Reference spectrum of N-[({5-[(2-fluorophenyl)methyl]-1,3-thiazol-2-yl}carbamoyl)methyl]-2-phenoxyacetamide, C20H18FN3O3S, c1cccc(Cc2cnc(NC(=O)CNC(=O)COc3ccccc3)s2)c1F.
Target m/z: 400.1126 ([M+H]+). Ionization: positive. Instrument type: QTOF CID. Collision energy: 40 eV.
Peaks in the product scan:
mass: 107.0495 109.0453 164.0715 209.0548 211.0517 221.0545
relative abundance: 8 9 2 100 6 6
annotation: [C7H7O+] [C7H6F+] - [C10H10FN2S+] - [C11H10FN2S+]
CCS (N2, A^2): 200.1
